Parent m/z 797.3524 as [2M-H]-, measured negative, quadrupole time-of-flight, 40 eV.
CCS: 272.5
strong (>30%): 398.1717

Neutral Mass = 399.1794
Formula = C21H25N3O5
Precursor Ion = C42H49N6O10-
Fragments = 398.1717 C21H24N3O5-
